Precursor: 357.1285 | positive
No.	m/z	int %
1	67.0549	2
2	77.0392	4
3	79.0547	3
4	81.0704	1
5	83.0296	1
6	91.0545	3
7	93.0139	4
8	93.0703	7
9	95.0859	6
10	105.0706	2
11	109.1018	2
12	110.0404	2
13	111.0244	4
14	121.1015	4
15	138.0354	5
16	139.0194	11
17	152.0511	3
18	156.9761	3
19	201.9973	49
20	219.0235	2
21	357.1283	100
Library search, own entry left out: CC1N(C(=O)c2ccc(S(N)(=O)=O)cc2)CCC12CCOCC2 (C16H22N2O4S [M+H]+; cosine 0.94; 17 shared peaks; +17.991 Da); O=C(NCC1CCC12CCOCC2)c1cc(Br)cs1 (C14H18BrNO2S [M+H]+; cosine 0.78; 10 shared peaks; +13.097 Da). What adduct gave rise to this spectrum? [M+H]+. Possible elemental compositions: C16H21FN2O4S (+1.7 ppm), C14H21ClN6OS (+7.3 ppm), C13H25FN2O4S2 (-7.7 ppm), C11H19F3N6O2S (-8.4 ppm); 100 CHNOPSFCl formulas within 10 ppm. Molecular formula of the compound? C16H21FN2O4S. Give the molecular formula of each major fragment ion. 201.9973 C7H5FNO3S+, 138.0354 C7H5FNO+, 95.0859 C7H11+, 93.0703 C7H9+, 93.0139 C6H2F+. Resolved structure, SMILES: CC1N(C(=O)c2ccc(S(N)(=O)=O)c(F)c2)CCC12CCOCC2. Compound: 2-fluoro-4-{1-methyl-8-oxa-2-azaspiro[4.5]decane-2-carbonyl}benzene-1-sulfonamide. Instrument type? Bruker timsTOF Pro 2. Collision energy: stepped 20/40/60 eV. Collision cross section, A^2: 186.4.
